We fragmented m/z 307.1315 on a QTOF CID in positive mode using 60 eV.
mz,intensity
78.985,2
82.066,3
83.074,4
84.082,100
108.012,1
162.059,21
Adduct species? [M+H]+
MONOISOTOPIC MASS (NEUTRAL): 306.1249
Annotated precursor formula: C12H23N2O5S+
What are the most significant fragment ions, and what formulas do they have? 162.059 C6H12NO2S+, 84.082 C5H10N+, 83.074 C5H9N+, 82.066 C5H8N+
Annotation, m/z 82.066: C5H8N+
Fragment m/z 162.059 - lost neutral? C6H11NO3
Is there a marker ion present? 84.082 = tetrahydropyridinium (piperidine type)
Predicted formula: C12H22N2O5S
Rings/DBs: 3
Contained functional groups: carboxylic acid; amide; sulfonamide; piperidine
Please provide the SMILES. CC(C)(CNC(=O)C1CCCCN1S(C)(=O)=O)C(=O)O
Which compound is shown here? 3-[(1-methanesulfonylpiperidin-2-yl)formamido]-2,2-dimethylpropanoic acid
